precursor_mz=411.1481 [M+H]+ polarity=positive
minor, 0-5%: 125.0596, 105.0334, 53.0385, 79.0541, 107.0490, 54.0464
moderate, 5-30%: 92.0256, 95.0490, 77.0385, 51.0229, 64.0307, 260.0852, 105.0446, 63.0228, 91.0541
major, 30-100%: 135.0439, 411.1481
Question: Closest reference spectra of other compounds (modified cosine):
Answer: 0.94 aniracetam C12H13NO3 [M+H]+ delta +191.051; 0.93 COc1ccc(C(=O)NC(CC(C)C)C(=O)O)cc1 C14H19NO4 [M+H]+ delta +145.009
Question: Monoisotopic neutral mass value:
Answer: 410.1413
Question: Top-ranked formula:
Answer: C21H22N4O3S
Question: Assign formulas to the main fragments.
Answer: 260.0852 C13H14N3OS+, 135.0439 C8H7O2+, 95.0490 C6H7O+, 92.0256 C6H4O+, 91.0541 C7H7+, 77.0385 C6H5+, 64.0307 C5H4+, 63.0228 C5H3+
Question: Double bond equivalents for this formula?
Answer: 13
Question: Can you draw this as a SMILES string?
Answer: CCn1c(CNC(=O)c2ccc(OC)cc2)nnc1SCC(=O)c1ccccc1
Question: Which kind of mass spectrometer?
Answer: Orbitrap ID-X, MSn scans merged into one pseudo-MS2
Question: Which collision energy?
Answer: merged NCE 20/30/40/60
